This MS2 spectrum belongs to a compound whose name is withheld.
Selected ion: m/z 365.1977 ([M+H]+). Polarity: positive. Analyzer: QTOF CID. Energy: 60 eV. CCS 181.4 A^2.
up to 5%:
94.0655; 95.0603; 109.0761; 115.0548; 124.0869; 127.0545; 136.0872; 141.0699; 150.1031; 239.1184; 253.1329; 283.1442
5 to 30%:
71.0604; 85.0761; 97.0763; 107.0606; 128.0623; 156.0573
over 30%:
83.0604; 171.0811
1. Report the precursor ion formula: C21H25N4O2+
2. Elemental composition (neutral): C21H24N4O2
3. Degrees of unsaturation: 12
4. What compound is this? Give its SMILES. COc1ccc2cccc(CC(=O)N3CCNCC3c3nccn3C)c2c1
5. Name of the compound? 2-(7-methoxynaphthalen-1-yl)-1-[2-(1-methyl-1H-imidazol-2-yl)piperazin-1-yl]ethan-1-one
